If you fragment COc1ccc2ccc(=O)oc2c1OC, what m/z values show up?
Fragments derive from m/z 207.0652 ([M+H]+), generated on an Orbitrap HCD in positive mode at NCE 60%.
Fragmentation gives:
[65.0382, 0.12]
[89.0382, 0.14]
[90.0460, 0.32]
[91.0539, 0.46]
[102.0460, 0.20] [C8H6+]
[107.0488, 0.72]
[118.0410, 0.93] [C8H6O+]
[119.0488, 0.19] [C8H7O+]
[121.0279, 0.16]
[134.0361, 0.11] [C8H6O2+]
[135.0438, 0.27] [C8H7O2+]
[136.0518, 0.09]
[145.0281, 0.10] [C9H5O2+]
[146.0360, 0.59] [C9H6O2+]
[147.0439, 0.21] [C9H7O2+]
[149.0232, 0.69] [C8H5O3+]
[163.0388, 1.00] [C9H7O3+]
[164.0466, 0.15] [C9H8O3+]
[191.0338, 0.43] [C10H7O4+]
[192.0415, 0.13] [C10H8O4+]
